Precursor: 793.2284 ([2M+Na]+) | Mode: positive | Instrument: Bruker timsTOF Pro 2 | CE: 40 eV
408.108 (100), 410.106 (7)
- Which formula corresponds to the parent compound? C20H20ClN3O3
- Write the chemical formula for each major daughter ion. 408.108 C20H20ClN3NaO3+
- Determine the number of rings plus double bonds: 12
